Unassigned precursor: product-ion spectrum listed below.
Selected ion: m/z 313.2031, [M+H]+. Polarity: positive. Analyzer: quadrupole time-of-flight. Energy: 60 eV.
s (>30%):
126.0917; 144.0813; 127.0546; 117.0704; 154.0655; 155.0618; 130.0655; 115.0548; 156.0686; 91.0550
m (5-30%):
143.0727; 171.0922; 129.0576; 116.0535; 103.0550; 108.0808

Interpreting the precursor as [M+H]+ gives M = 313.2031 - 1.0073, i.e. 312.1958 Da.
Only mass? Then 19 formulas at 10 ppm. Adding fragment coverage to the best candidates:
C15H25FN4O2 -1.1 ppm, 41%
C18H24N4O +2.6 ppm, 81%
C8H22F2N10O +3.9 ppm, 68%
C11H21FN10 +7.5 ppm, 50%
Fragments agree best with C18H24N4O, which has 9 rings plus double bonds and a +2.6 ppm error.
My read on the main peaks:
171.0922 C11H11N2+, loss of C7H14N2O
156.0686 C10H8N2+, loss of C8H17N2O
155.0618 C10H7N2+, loss of C8H18N2O
154.0655 C11H8N+, loss of C7H17N3O
126.0917 C7H12NO+, loss of C11H13N3
108.0808 C7H10N+, loss of C11H15N3O
91.0550 C7H7+, loss of C11H18N4O
Substructure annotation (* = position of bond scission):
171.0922 *Cc1cn[nH]c1-c1cccc(C)c1
156.0686 *c1cn[nH]c1-c1cccc(C)c1
155.0618 *c1cn[nH]c1-c1cccc(C)c1
108.0808 *CC1CCCN(C*)C1
Assigned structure Cc1cccc(-c2[nH]ncc2CN2CCCC(CC(N)=O)C2)c1; molecular formula C18H24N4O.
